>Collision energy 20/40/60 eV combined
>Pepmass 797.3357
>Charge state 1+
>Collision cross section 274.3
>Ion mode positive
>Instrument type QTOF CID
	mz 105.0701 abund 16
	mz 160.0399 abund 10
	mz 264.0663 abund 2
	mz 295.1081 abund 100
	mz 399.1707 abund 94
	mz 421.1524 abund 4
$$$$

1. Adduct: [2M+H]+
2. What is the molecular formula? C25H22N2O3
3. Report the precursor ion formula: C50H45N4O6+
4. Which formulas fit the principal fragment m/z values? 399.1707 C25H23N2O3+; 295.1081 C17H15N2O3+; 160.0399 C9H6NO2+; 105.0701 C8H9+
5. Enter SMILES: CC(c1ccccc1)N(C)C(=O)c1ccc(CN2C(=O)c3ccccc3C2=O)cc1
